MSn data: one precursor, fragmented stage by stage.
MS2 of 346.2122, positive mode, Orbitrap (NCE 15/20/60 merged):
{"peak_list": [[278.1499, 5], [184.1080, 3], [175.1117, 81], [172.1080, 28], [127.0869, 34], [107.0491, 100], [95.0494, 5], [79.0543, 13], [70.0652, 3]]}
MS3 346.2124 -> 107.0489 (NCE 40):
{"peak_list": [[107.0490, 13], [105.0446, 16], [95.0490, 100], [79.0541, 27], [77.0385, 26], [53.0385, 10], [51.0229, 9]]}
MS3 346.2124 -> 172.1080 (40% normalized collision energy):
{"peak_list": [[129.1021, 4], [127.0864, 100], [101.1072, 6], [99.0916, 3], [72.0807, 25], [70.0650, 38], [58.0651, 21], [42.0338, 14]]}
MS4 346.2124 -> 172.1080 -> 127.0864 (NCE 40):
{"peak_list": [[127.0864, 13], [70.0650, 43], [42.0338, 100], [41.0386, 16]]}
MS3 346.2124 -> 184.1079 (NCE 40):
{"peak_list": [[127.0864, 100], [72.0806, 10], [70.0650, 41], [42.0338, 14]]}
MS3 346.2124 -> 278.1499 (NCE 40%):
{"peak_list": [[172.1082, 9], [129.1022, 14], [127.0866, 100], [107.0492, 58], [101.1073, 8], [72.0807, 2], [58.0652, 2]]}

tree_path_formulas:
C19H28N3O3+ -(C12H21N3O2)-> C7H7O+
C19H28N3O3+ -(C12H14O)-> C7H14N3O2+ -(CH3NO)-> C6H11N2O+
C19H28N3O3+ -(C11H14O)-> C8H14N3O2+
C19H28N3O3+ -(C5H8)-> C14H20N3O3+
{"adduct": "[M+H]+", "formula": "C19H27N3O3", "smiles": "CC1CN(C(=O)NCc2ccccc2OC2CCCC2)CC(=O)N1C"}
